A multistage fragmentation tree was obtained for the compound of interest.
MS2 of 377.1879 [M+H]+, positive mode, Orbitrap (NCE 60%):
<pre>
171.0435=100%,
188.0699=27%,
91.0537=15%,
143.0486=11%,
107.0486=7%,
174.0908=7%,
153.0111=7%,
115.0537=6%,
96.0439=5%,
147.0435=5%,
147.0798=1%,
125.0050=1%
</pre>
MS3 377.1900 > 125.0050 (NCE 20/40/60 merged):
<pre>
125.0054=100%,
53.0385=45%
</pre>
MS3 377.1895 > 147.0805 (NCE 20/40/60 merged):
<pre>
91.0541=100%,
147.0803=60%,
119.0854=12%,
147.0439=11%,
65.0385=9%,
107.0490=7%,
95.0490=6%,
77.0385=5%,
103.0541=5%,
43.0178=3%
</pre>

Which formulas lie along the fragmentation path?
C20H29N2O3S+ -(C10H18N2O2S)-> C10H11O+
formula: C20H28N2O3S
smiles: CCCCCOC(=O)C1=C(C)NC(=S)NC1c1ccccc1OCCC
